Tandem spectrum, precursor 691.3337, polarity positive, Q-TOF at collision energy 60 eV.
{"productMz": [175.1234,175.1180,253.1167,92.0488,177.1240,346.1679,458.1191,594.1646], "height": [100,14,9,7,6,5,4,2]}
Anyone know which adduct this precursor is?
[2M+H]+
exact_mass_neutral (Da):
345.1623
Based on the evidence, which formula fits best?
C17H23N5OS
Give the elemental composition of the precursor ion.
C34H47N10O2S2+
Give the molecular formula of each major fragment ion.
346.1679 C17H24N5OS+; 175.1234 C11H15N2+; 92.0488 C6H6N+
Q: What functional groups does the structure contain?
amide, tertiary amine, pyridine, piperidine
2D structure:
CCCc1nnc(NC(=O)C2CCCCN2Cc2cccnc2)s1
